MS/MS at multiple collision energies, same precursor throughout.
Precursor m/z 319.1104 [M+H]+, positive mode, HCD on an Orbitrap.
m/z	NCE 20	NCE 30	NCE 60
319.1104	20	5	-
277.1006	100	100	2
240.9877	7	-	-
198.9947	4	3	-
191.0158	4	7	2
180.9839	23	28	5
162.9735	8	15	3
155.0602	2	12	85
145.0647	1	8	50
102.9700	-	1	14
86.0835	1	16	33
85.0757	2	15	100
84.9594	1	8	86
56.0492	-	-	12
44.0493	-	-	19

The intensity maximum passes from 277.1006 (C14H17N2O2S+) at low energy to 85.0757 (C4H9N2+) at high energy.
{"fragments": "277.1006 C14H17N2O2S+, 86.0835 C4H10N2+, 85.0757 C4H9N2+, 56.0492 C3H6N+, 44.0493 C2H6N+", "formula": "C16H18N2O3S", "smiles": "c1cc(S(=O)(=O)N2CCN(C(C)=O)CC2)c2ccccc2c1"}
